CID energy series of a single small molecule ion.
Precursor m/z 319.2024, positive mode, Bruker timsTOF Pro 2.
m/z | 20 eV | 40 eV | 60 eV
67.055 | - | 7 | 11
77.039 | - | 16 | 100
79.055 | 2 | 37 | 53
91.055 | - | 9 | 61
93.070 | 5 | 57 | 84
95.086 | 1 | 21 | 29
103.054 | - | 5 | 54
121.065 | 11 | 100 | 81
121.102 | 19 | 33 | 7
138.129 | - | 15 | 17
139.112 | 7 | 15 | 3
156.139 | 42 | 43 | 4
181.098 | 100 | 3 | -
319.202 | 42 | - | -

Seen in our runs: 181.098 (C9H13N2O2+) tops the low-energy scan, 77.039 (C6H5+) tops the high-energy scan.
1. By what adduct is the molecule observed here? [M+H]+
2. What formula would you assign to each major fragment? 181.098 C9H13N2O2+; 156.139 C9H18NO+; 139.112 C9H15O+; 138.129 C9H16N+; 121.102 C9H13+; 121.065 C8H9O+; 103.054 C8H7+; 95.086 C7H11+
3. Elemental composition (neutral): C18H26N2O3
4. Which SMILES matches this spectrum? CC(NC(=O)NC1CCOC12CCCCC2)c1cccc(O)c1
